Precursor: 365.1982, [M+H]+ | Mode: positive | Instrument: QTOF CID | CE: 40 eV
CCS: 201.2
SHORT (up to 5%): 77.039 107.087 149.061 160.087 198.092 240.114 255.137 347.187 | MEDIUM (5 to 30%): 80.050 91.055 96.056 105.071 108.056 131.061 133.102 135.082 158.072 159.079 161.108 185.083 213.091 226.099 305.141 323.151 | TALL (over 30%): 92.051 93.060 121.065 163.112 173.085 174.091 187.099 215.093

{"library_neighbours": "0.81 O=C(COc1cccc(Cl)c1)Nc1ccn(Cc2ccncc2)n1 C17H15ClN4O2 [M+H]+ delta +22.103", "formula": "C21H24N4O2", "groups": "amide; benzene ring; pyridine; pyrazole", "smiles": "Cc1cc(OCC(=O)Nc2ccn(Cc3ccncc3)n2)ccc1C(C)C"}
